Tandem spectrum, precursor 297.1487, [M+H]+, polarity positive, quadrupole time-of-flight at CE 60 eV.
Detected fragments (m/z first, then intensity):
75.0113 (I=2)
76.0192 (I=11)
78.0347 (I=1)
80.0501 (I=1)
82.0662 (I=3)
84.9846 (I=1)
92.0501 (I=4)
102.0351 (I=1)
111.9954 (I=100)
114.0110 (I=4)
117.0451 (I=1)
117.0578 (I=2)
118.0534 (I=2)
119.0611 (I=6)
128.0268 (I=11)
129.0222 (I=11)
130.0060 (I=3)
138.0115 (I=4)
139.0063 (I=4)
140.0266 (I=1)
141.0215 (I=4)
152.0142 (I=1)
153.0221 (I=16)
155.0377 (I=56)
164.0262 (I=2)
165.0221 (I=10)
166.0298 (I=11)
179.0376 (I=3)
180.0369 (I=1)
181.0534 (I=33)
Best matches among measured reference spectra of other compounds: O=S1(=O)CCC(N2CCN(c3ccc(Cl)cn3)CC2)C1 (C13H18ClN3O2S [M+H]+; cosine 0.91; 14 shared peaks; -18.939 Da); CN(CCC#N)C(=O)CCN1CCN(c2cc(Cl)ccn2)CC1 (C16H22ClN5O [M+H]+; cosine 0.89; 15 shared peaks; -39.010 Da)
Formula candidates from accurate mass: C10H22FN4O3P (+0.2 ppm), C11H22ClFN4O2 (-0.4 ppm), C14H21ClN4O (+3.5 ppm), C12H25O6P (+8.6 ppm); 29 CHNOPSFCl formulas within 10 ppm
Q: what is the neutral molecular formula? C14H21ClN4O
Determine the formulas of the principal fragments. 181.0534 C9H10ClN2+; 155.0377 C7H8ClN2+; 111.9954 C5H3ClN+
Putative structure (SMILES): C(=O)(CN1CCN(c2cc(Cl)ccn2)CC1)NCCC
Name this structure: 2-[4-(4-chloropyridin-2-yl)piperazin-1-yl]-N-propylacetamide
